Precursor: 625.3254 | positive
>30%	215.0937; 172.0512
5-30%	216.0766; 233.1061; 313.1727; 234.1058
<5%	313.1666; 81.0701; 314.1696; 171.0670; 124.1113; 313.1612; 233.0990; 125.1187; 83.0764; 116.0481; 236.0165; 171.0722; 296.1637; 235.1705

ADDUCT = [2M+H]+
FORMULA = C17H20N4O2
FRAGMENTS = 313.1666 C17H21N4O2+; 216.0766 C11H10N3O2+; 215.0937 C11H11N4O+; 172.0512 C9H6N3O+; 81.0701 C6H9+
SMILES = O=C(c1cnn(-c2ccccc2)n1)N1CCOC2CCCCC21
INSTRUMENT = Bruker timsTOF Pro 2
COLLISION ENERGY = 60 eV
CCS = 246.7
